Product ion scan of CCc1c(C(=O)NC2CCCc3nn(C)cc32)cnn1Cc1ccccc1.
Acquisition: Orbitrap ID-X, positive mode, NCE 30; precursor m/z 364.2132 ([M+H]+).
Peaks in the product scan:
135.0915|1000,319.1553|78,161.1196|56,213.1025|53,91.0540|43
